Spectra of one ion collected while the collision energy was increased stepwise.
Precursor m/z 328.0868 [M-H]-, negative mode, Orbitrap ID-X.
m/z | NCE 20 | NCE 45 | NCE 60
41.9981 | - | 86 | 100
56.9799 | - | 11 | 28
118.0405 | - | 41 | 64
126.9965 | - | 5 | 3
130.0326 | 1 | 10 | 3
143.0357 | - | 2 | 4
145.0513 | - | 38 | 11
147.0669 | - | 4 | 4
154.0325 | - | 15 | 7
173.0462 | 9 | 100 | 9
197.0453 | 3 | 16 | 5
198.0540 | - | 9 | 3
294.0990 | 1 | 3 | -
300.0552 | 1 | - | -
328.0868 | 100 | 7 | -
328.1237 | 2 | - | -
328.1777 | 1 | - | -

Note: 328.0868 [C15H14N5O2S-] is the top peak at low CE, replaced by 41.9981 [CNO-] once the energy is high.
Q: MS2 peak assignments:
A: 173.0462 C8H5N4O-, 154.0325 C7H8NOS-, 145.0513 C7H5N4-, 118.0405 C6H4N3-, 41.9981 CNO-
Q: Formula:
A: C15H15N5O2S
Q: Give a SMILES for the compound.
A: O=C(NCc1nc2ncccc2[nH]1)c1csc(C2CCCO2)n1
